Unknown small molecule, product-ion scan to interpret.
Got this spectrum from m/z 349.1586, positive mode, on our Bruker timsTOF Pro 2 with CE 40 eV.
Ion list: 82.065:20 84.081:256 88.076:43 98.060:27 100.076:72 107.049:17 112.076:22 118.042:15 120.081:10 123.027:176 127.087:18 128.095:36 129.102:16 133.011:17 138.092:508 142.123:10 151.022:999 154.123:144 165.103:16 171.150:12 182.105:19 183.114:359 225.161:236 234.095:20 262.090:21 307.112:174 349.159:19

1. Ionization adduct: [M+H]+
2. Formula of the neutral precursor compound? C18H24N2O3S
3. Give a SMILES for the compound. CC1CN(C(=O)C2CSc3ccccc3O2)CC1N1CCOCC1
